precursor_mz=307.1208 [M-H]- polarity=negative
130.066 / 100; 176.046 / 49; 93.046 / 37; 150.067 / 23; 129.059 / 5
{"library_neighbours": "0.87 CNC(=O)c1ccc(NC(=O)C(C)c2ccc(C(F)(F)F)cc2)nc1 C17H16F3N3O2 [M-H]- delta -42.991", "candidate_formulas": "C8H18FN8O2P (+2.1 ppm), C17H16N4O2 (+2.4 ppm), C15H21N2O3P (-2.9 ppm), C11H21ClN4O4 (+9.6 ppm); 35 CHNOPSFCl formulas within 10 ppm", "formula": "C17H16N4O2", "fragments": "176.046 C8H6N3O2-, 130.066 C9H8N-, 93.046 C5H5N2-", "smiles": "Cc1[nH]c2ccccc2c1C(=O)NCC(=O)Nc1ccccn1", "instrument": "Bruker timsTOF Pro 2", "collision_energy": "20/40/60 eV combined", "ccs": "177.0"}
